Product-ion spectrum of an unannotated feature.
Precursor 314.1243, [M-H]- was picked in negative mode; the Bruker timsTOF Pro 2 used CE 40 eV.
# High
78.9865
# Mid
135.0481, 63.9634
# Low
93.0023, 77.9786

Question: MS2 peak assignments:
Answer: 135.0481 C5H11O2S-; 93.0023 C2H5O2S-; 78.9865 CH3O2S-; 77.9786 CH2O2S-; 63.9634 O2S-
Question: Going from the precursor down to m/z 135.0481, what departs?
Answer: C10H10FNO
Question: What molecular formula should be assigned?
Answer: C15H22FNO3S
Question: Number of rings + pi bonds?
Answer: 5
Question: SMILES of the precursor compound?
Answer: CC(C)CS(=O)(=O)CC(=O)NC(C)(C)c1cccc(F)c1
